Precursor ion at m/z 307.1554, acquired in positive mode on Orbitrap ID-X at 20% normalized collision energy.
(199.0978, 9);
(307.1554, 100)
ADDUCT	[M+H]+
CANDIDATE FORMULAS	C18H18N4O (+0.2 ppm), C13H18F4N4 (+4.5 ppm), C7H21ClF2N8O (-4.5 ppm); 13 CHNOPSFCl formulas within 5 ppm
FORMULA	C18H18N4O
PRECURSOR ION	C18H19N4O+
FRAGMENTS	199.0978 C11H11N4+
SMILES	COc1ccc(Cc2c(N)nc(-c3ccccc3)nc2N)cc1
